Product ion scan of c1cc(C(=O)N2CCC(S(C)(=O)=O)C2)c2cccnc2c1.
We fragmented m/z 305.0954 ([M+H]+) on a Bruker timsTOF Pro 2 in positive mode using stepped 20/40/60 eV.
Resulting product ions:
305.097 999
129.058 820
158.060 790
185.071 198
225.103 79
103.053 32
128.050 30
157.052 26
102.047 20
Collision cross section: 166.2
